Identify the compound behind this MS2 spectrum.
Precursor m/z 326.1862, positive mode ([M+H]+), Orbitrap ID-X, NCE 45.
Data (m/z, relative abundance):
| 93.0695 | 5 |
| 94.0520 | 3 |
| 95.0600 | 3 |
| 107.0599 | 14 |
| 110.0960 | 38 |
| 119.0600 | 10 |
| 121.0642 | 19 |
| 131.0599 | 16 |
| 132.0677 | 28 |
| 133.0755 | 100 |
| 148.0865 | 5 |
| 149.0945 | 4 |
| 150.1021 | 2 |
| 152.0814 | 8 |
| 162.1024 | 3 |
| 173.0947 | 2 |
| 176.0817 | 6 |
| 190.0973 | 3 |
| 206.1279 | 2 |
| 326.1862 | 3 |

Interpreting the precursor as [M+H]+ gives M = 326.1862 - 1.0073, i.e. 325.1789 Da.
Formula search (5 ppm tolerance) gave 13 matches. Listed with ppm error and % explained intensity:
C19H23N3O2 -0.3 ppm, 96%
C16H24FN3O3 -3.8 ppm, 96%
C12H20FN9O +4.4 ppm, 96%
Fragment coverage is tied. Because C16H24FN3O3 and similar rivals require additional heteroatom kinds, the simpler C19H23N3O2 is chosen (-0.3 ppm; RDBE 10).
Interpreting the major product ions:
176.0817 C9H10N3O+, loss of C10H14O
148.0865 C8H10N3+, loss of C11H14O2
133.0755 C8H9N2+, loss of C11H15NO2
132.0677 C8H8N2+, loss of C11H16NO2
131.0599 C8H7N2+, loss of C11H17NO2
121.0642 C8H9O+, loss of C11H15N3O
119.0600 C7H7N2+, loss of C12H17NO2
107.0599 C6H7N2+, loss of C13H17NO2
93.0695 C7H9+, loss of C12H15N3O2
The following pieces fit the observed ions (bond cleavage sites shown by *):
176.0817 *C(=O)NC1CN(c2ccccn2)C1
148.0865 *NC1CN(c2ccccn2)C1
133.0755 *C1CN(c2ccccn2)C1
132.0677 *C1CN(c2ccccn2)C1
Output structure C(=O)(COc1ccc(C(C)C)cc1)NC1CN(c2ccccn2)C1, formula C19H23N3O2.
A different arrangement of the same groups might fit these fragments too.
